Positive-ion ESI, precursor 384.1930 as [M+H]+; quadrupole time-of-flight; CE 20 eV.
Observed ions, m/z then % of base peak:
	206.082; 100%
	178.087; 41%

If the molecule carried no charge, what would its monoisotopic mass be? 383.1845
Elemental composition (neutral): C21H25N3O4
Which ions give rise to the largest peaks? 206.082 C11H12NO3+, 178.087 C10H12NO2+
Can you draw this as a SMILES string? CCNC(=O)c1cccc(CNC(=O)C2CCCCN2C(=O)c2ccco2)c1
Assigned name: N-{[3-(ethylcarbamoyl)phenyl]methyl}-1-(furan-2-carbonyl)piperidine-2-carboxamide
